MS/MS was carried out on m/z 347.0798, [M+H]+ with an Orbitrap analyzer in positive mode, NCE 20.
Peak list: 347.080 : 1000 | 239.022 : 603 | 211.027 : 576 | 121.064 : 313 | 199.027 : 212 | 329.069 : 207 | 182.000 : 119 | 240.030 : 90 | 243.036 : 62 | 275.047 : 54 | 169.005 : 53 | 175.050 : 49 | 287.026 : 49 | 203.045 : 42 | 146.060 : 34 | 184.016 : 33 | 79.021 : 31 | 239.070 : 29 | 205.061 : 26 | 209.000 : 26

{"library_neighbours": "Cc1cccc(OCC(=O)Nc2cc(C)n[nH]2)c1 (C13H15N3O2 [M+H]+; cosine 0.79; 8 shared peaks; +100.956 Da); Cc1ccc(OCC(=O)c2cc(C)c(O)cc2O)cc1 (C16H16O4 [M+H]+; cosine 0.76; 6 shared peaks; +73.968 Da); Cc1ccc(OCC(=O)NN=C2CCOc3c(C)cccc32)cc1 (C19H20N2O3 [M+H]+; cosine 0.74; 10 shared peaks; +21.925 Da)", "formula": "C17H15ClN2O4", "fragments": "329.069 C17H14ClN2O3+, 239.022 C10H8ClN2O3+, 211.027 C9H8ClN2O2+, 203.045 C10H7N2O3+, 199.027 C8H8ClN2O2+, 182.000 C8H5ClNO2+, 175.050 C9H7N2O2+, 121.064 C8H9O+", "neutral_losses": "H2O (water) to 329.069", "smiles": "Cc1ccc(OCC(=O)NN=Cc2cc3c(cc2Cl)OCO3)cc1"}
